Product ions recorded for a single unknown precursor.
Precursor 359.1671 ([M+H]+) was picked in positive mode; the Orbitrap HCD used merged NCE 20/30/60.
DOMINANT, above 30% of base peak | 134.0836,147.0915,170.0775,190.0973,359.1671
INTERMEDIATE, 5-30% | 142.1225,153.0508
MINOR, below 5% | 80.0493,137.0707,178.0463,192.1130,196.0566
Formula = C19H20F2N4O
Rdbe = 11
Groups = urea, benzene ring, pyrimidine, aryl fluoride
Smiles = O=C(NCCc1cnc(C2CC2)nc1)N1CCc2c(F)ccc(F)c2C1
